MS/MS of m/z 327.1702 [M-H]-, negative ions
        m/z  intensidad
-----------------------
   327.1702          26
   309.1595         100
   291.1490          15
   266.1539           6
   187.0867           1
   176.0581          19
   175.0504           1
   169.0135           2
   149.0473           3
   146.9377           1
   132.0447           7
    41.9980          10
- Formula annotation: C19H24N2O3
- Annotated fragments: 309.1595 C19H21N2O2-, 291.1490 C19H19N2O-, 176.0581 C9H8N2O2-, 132.0447 C8H6NO-, 41.9980 CNO-
- What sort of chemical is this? Benzene and substituted derivatives / Benzoic acids and derivatives
- Substructures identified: amide; phenol; alcohol; secondary amine; benzene ring
- Structure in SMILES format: c1(C(N)=O)cc(C(O)CNC(C)CCc2ccccc2)ccc1O
- Can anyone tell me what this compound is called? labetalol
- Instrument: Orbitrap ID-X
- CE: NCE 30
